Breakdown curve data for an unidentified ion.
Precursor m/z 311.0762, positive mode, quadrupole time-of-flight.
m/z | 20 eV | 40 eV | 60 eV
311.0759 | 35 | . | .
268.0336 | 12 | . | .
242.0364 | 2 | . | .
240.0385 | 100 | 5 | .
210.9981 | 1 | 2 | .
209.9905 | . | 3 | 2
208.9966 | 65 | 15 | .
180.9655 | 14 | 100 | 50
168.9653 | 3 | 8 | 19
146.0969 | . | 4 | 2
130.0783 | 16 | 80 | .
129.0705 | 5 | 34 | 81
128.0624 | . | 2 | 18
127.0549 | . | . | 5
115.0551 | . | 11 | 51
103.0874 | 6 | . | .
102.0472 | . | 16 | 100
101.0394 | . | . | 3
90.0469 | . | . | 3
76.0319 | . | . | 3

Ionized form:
[M+H]+
Dominant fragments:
268.0336 C12H15BrNO+, 240.0385 C11H15BrN+, 208.9966 C10H10Br+, 180.9655 C8H6Br+, 168.9653 C7H6Br+, 130.0783 C10H10+, 129.0705 C10H9+, 128.0624 C10H8+
Molecular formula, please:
C14H19BrN2O
Report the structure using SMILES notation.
CC(N)C(=O)N(C)CC1(c2ccc(Br)cc2)CC1
What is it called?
(2R)-2-amino-N-{[1-(4-bromophenyl)cyclopropyl]methyl}-N-methylpropanamide
